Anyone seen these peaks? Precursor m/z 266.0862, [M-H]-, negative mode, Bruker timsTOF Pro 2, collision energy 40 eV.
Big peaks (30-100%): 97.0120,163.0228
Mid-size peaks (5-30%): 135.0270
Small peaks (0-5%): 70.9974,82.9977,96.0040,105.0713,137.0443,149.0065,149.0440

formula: C13H17NO3S
smiles: C1(c2sccc2C)CC1C(=O)N(CC)CC(=O)O
